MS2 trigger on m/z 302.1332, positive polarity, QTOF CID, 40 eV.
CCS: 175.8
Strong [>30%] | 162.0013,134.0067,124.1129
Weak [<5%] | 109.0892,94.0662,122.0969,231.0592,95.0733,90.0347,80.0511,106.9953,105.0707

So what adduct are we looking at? [M+H]+. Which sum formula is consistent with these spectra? C16H19N3OS. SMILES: CC1CN(C2CC2)CC1NC(=O)c1cnc2ccsc2c1.
